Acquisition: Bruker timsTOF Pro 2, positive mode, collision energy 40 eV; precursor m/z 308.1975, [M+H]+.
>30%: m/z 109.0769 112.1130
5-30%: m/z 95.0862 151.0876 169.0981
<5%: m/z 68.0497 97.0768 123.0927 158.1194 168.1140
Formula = C16H25N3O3
Smiles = Cc1nn(C)cc1CCC(=O)NC1(C(=O)O)CCC(C)CC1
Name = 1-[3-(1,3-dimethyl-1H-pyrazol-4-yl)propanamido]-4-methylcyclohexane-1-carboxylic acid
